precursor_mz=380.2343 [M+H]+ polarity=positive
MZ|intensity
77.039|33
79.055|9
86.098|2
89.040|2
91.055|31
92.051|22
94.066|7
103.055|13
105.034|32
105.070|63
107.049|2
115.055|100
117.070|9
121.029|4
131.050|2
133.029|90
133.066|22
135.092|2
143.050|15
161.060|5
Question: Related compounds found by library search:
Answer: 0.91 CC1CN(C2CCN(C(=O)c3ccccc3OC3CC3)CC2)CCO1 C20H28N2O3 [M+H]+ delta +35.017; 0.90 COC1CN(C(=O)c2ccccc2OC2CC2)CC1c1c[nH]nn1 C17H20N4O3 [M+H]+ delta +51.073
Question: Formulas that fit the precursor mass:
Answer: C23H29N3O2 (+2.8 ppm), C12H29N9O5 (-5.6 ppm), C16H34FN5S2 (+8.1 ppm); 35 CHNOPSFCl formulas within 10 ppm
Question: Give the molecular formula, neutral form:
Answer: C23H29N3O2
Question: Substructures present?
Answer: amide; tertiary amine; benzene ring; pyridine; piperidine
Question: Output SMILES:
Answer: CN(Cc1cccnc1)CC1CCCN(C(=O)c2ccccc2OC2CC2)C1
Question: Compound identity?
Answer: {[1-(2-cyclopropoxybenzoyl)piperidin-3-yl]methyl}(methyl)[(pyridin-3-yl)methyl]amine
Question: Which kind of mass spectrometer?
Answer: Bruker timsTOF Pro 2
Question: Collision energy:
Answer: 60 eV
Question: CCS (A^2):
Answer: 190.3
